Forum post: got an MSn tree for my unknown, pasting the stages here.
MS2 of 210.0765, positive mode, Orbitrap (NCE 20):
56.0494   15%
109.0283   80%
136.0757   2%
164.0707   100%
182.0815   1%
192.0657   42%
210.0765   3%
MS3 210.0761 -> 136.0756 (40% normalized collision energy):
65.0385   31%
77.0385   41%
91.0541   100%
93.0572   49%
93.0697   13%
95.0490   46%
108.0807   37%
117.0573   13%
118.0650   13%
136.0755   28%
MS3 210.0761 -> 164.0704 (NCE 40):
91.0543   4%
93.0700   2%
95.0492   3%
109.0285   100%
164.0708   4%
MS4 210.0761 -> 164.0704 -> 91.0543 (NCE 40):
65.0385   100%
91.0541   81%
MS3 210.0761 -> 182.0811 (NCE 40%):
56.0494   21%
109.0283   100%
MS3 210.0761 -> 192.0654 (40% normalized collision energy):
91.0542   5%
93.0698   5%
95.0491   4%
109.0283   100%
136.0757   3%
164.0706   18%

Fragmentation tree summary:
C10H12NO4+ -(C2H2O3)-> C8H10NO+
C10H12NO4+ -(CH2O2)-> C9H10NO2+
C10H12NO4+ -(CO)-> C9H12NO3+
C10H12NO4+ -(H2O)-> C10H10NO3+
Q: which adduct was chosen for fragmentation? [M+H]+. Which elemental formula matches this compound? C10H11NO4. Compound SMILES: Cc1ccoc1C(=O)NC1(C(=O)O)CC1.
